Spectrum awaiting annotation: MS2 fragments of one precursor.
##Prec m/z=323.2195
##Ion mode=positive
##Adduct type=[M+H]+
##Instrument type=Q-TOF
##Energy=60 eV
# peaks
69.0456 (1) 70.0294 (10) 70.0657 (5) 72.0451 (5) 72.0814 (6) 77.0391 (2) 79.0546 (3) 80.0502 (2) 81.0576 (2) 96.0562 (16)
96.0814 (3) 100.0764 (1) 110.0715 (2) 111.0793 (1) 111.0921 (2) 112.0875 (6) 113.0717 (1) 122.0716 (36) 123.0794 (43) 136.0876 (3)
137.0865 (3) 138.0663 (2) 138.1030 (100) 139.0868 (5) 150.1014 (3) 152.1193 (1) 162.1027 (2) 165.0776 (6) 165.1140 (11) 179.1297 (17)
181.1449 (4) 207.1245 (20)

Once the [M+H]+ adduct is accounted for, M = 323.2195 - 1.0073 = 322.2122 Da.
Searched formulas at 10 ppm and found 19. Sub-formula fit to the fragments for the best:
C15H26N6O2 +1.6 ppm, 99%
C20H28F2O +4.3 ppm, 66%
C19H30O4 -6.8 ppm, 76%
C13H25F3N6 +9.1 ppm, 72%
C10H24F2N10 -9.7 ppm, 70%
Anyone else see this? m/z 207.1245 fits C10H15N4O+ from C15H26N6O2 but nothing from C19H30O4.
The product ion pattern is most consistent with C15H26N6O2 (mass error +1.6 ppm, RDBE 6).
Here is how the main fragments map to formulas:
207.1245 C10H15N4O+, loss of C5H12N2O
179.1297 C9H15N4+, loss of C6H12N2O2
165.1140 C8H13N4+, loss of C7H14N2O2
138.1030 C7H12N3+, loss of C8H15N3O2
122.0716 C6H8N3+, loss of C9H19N3O2
112.0875 C5H10N3+, loss of C10H17N3O2
96.0562 C4H6N3+, loss of C11H21N3O2
72.0814 C4H10N+, loss of C11H17N5O2
70.0294 C3H4NO+, loss of C12H23N5O
Interpreted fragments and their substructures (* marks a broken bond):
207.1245 *C(=O)N1CCn2c(C(C)C)nnc2C1C
179.1297 *N1CCn2c(C(C)C)nnc2C1C
122.0716 *Cn1c(*)nnc1C(C)C
112.0875 *c1nnc(C(C)C)n1*
What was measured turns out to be CC(NC(=O)N1CCn2c(C(C)C)nnc2C1C)C(=O)N(C)C, i.e. C15H26N6O2.
